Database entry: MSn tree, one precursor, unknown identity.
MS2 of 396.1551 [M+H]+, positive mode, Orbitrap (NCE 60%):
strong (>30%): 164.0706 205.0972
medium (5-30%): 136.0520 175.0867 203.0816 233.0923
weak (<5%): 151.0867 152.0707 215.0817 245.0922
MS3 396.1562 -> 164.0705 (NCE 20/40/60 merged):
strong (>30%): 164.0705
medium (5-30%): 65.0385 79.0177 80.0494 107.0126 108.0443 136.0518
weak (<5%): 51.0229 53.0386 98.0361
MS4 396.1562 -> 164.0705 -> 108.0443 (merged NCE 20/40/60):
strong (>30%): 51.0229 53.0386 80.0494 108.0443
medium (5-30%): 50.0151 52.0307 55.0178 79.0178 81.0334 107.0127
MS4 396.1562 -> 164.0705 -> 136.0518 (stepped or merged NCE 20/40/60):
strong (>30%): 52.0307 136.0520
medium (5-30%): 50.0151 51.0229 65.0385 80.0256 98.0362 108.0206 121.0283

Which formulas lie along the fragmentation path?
C21H22N3O5+ -(C12H12N2O3)-> C9H10NO2+ -(C3H4O)-> C6H6NO+
C21H22N3O5+ -(C12H12N2O3)-> C9H10NO2+ -(CH2N)-> C8H8O2+
Question: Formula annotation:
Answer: C21H21N3O5
Question: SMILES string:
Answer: O=C(Nc1cnc2c(c1)COCC2)C1CC(=O)N(c2ccc3c(c2)OCCO3)C1
